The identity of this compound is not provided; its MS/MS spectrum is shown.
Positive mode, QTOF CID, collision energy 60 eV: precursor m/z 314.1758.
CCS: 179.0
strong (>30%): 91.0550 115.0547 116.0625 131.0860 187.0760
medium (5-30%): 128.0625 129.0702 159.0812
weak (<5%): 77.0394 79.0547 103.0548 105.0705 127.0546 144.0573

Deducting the [M+H]+ adduct from the precursor gives 314.1758 - 1.0073 = 313.1685 Da.
Tolerance 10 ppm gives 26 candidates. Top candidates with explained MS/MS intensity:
C12H23N7OS +0.1 ppm, 65%
C19H23NO3 +2.3 ppm, 82%
C9H21F2N7O3 +3.6 ppm, 65%
C13H24N5O2P +5.6 ppm, 83%
C12H20FN7O2 +7.3 ppm, 65%
Result: C19H23NO3 (+2.3 ppm, RDBE 9). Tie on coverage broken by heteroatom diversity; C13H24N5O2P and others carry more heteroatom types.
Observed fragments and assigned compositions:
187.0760 C12H11O2+, loss of C7H13NO
131.0860 C10H11+, loss of C9H13NO3
116.0625 C9H8+, loss of C10H16NO3
115.0547 C9H7+, loss of C10H17NO3
91.0550 C7H7+, loss of C12H17NO3
Substructure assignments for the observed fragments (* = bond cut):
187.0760 *C(=O)c1oc2c(C)ccc(C)c2c1C
ID: Cc1c(C(=O)N2CC3(CCOCC3)C2)oc2c(C)ccc(C)c12  FORMULA: C19H23NO3
